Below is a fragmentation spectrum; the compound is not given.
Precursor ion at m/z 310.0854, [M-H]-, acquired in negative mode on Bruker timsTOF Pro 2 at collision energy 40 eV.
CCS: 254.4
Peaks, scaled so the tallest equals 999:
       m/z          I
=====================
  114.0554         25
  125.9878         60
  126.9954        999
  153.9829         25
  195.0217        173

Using [M-H]-, the arithmetic 310.0854 + 1.0073 gives 311.0927 Da for M.
Taking C15H18ClNO4 from the 50 candidates at 10 ppm (+0.8 ppm error, RDBE 7).
Annotated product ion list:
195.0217 C10H8ClO2-, loss of C5H9NO2
126.9954 C6H4ClO-, loss of C9H13NO3
125.9878 C6H3ClO-, loss of C9H14NO3
Give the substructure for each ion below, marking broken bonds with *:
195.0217 *C(=O)C(CC)Oc1ccccc1Cl
126.9954 *Oc1ccccc1Cl
125.9878 *Oc1ccccc1Cl
So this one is 1-[2-(2-chlorophenoxy)butanoyl]pyrrolidine-2-carboxylic acid, C15H18ClNO4, with SMILES CCC(Oc1ccccc1Cl)C(=O)N1CCCC1C(=O)O.
